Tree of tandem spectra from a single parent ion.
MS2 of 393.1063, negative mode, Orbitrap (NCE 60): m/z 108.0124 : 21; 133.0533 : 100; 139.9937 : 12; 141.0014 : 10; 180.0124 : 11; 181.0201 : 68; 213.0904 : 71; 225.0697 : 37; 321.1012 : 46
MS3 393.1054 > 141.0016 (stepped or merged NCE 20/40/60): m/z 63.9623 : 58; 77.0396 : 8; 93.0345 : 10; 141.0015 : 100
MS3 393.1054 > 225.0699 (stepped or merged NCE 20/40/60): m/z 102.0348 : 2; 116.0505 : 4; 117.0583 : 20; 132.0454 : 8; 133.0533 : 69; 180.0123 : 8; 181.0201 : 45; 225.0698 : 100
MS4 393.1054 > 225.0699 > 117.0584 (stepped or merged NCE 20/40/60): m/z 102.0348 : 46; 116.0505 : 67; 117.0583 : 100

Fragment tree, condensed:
C17H21N4O3S2- -(C7H8N2OS)-> C10H13N2O2S-
1. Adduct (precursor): [M-H]-
2. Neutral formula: C17H22N4O3S2
3. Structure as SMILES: Cc1cnc(NC(=O)c2cc(S(=O)(=O)N(C)C)ccc2N2CCCC2)s1
